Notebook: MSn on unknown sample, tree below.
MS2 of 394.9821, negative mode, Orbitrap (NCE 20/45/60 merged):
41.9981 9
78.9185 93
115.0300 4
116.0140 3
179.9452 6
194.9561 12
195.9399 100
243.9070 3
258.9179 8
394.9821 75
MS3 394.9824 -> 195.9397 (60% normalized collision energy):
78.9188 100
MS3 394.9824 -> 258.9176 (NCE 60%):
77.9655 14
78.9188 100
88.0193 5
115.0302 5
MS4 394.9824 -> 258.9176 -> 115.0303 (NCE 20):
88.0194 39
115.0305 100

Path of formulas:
C14H12BrN4O3S- -(C7H8N2O)-> C7H4BrN2O2S-
- The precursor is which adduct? [M-H]-
- Identify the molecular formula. C14H13BrN4O3S
- Propose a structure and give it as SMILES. Cc1c(CC(=O)NS(=O)(=O)c2cc(Br)cc(C#N)c2)cnn1C
